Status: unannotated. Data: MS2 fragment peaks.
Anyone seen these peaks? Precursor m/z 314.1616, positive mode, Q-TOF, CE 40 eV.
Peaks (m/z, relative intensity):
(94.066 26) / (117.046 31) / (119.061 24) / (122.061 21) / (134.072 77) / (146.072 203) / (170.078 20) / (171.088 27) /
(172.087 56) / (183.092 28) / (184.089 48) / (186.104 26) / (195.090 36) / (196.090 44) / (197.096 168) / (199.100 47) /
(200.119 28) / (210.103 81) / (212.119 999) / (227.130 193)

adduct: [M+H]+
formula: C16H19N5O2
rdbe: 10
groups: alcohol; aniline nitrogen; nitrile; pyridine; piperidine
smiles: C1CCC(O)(Cc2nc(C)no2)CN1c1nc(C)ccc1C#N
